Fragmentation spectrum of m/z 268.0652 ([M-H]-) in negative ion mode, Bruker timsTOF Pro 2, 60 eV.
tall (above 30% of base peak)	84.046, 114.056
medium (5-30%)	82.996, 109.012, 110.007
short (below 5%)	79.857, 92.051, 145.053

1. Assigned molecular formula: C12H15NO4S
2. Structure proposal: C(CC(=O)O)(NC(=O)C1CCOC1)c1cccs1
